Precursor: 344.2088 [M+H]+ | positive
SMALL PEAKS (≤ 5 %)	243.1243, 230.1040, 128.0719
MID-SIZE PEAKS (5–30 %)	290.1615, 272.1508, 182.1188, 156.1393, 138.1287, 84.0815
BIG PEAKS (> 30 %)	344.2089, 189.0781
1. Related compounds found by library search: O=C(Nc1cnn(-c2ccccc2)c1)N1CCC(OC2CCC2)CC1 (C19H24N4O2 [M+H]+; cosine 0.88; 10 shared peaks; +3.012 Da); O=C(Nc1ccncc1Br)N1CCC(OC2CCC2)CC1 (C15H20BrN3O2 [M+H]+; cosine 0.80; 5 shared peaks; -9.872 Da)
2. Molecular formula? C18H25N5O2
3. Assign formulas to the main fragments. 189.0781 C9H9N4O+; 156.1393 C9H18NO+; 138.1287 C9H16N+
4. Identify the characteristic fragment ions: 84.0815 = tetrahydropyridinium (piperidine type)
5. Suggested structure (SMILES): Cc1nn(C)c2ncc(NC(=O)N3CCC(OC4CCC4)CC3)cc12
6. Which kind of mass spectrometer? Bruker timsTOF Pro 2
7. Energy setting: 20 eV
8. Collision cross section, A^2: 196.6
